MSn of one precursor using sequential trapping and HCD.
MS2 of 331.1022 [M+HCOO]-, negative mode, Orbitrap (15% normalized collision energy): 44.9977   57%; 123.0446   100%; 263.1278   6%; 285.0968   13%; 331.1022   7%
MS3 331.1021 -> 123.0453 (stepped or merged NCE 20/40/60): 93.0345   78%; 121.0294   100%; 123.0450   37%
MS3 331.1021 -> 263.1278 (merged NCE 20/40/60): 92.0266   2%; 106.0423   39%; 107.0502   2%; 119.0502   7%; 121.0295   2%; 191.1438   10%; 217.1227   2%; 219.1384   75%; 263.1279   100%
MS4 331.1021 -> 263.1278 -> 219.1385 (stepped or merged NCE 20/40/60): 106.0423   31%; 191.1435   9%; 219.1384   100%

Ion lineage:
C14H19O9- -(C7H12O7)-> C7H7O2-
formula: C13H18O7
class: Carbohydrates and carbohydrate conjugates
smiles: OCc1ccccc1OC1OC(CO)C(O)C(O)C1O
name: salicin
main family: Salicaceae
